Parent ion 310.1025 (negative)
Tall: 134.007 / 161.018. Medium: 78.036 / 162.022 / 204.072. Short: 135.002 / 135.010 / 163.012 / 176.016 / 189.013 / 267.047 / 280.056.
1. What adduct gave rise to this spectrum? [M-H]-
2. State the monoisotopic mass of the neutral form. 311.1092
3. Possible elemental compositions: C17H17N3OS (+1.7 ppm), C9H18F5N3OS (+2.3 ppm), C13H17N3O6 (-6.3 ppm), C9H13F4N7O (-6.4 ppm), C11H22ClN3O3S (+8.8 ppm); 41 CHNOPSFCl formulas within 10 ppm
4. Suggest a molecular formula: C17H17N3OS
5. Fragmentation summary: 161.018 C8H5N2S-, 134.007 C7H4NS-, 78.036 C5H4N-
6. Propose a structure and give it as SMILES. CCCCc1ccc2nc(NC(=O)c3ccncc3)sc2c1
7. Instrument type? Bruker timsTOF Pro 2
8. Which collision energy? 60 eV
9. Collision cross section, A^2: 181.1
